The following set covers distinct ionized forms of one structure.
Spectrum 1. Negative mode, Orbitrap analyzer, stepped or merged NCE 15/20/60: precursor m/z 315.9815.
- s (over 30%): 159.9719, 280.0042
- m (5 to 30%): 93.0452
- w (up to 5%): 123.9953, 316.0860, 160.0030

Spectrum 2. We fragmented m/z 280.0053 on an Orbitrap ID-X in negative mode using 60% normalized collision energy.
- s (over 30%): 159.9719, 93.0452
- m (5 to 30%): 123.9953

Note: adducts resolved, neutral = 281.0121 from 315.9815 as [M+Cl]-; 281.0126 from 280.0053 as [M-H]-.
{"formula": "C12H9Cl2N3O", "fragments": "from the [M-H]- precursor, 159.9719 C6H4Cl2N-; 123.9953 C6H3ClN-; 93.0452 C5H5N2-", "smiles": "c1(Cl)ccc(Cl)c(NC(=O)Nc2cccnc2)c1"}
